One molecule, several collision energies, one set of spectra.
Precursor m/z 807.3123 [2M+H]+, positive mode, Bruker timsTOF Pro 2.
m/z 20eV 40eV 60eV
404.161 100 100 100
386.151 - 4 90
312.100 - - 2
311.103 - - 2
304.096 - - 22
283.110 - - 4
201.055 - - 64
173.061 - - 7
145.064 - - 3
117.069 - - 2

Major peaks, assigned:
404.161 C23H22N3O4+; 386.151 C23H20N3O3+; 201.055 C12H9O3+
Deduce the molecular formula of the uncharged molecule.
C23H21N3O4
2D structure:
c12cc(CC)ccc1oc(C(=O)Nc1c(C)n(C)n(-c3ccccc3)c1=O)cc2=O
